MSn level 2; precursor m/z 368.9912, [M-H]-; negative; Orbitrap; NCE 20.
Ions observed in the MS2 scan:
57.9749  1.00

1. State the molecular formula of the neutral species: C14H15BrN2O3S
2. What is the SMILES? CCOC(=O)C1C2NC(=S)NC1(C)Oc1ccc(Br)cc12
